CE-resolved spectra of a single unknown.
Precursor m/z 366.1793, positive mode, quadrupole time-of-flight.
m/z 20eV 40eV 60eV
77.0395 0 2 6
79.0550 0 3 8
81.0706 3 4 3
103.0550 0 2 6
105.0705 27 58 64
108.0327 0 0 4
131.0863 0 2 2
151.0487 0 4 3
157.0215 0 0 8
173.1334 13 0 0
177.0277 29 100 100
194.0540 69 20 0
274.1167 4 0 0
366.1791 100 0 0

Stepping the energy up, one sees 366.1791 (C19H23F3N3O+) lose its lead to 177.0277 (C6H4F3N2O+).
Q: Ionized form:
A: [M+H]+
Q: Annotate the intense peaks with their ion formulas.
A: 194.0540 C6H7F3N3O+; 177.0277 C6H4F3N2O+
Q: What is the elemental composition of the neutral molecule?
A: C19H22F3N3O
Q: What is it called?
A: N-{[1-(3-methylphenyl)cyclopentyl]methyl}-1-(2,2,2-trifluoroethyl)-1H-pyrazole-4-carboxamide
Q: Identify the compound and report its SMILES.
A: O=C(NCC1(c2cccc(C)c2)CCCC1)c1cnn(CC(F)(F)F)c1
